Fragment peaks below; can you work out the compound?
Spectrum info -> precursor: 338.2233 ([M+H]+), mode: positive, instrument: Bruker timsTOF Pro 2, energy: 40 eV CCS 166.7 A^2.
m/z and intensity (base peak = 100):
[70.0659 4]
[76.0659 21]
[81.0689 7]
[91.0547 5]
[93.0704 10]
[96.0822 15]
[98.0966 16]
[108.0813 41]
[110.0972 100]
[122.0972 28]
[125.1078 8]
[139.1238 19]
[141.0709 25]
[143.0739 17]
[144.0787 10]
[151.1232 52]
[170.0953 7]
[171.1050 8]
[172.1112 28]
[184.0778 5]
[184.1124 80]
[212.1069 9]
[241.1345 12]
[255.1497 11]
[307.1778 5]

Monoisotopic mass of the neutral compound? 337.2154
Looking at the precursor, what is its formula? C21H28N3O+
Annotate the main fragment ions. 184.1124 C13H14N+, 151.1232 C9H15N2+, 110.0972 C7H12N+
Formula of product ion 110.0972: C7H12N+
The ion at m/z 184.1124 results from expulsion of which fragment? C8H14N2O
What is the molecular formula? C21H27N3O
What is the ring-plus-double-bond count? 10
Substructure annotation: amide; secondary amine; tertiary amine; benzene ring; piperidine
Name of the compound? 2-{1,7-diazaspiro[3.5]nonan-7-yl}-N-ethyl-N-(naphthalen-1-yl)acetamide
Output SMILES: CCN(C(=O)CN1CCC2(CCN2)CC1)c1cccc2ccccc12
